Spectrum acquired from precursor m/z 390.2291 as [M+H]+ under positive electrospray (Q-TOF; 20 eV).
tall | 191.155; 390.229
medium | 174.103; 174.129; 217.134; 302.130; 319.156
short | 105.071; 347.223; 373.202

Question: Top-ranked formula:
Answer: C23H27N5O
Question: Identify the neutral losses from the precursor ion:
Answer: C4H9N (pyrrolidine) to 319.156
Question: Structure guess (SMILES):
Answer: Cn1cc(-c2ccccc2)c(NC(=O)NCc2cccc(CN3CCCC3)c2)n1
Question: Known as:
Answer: 3-(1-methyl-4-phenyl-1H-pyrazol-3-yl)-1-({3-[(pyrrolidin-1-yl)methyl]phenyl}methyl)urea
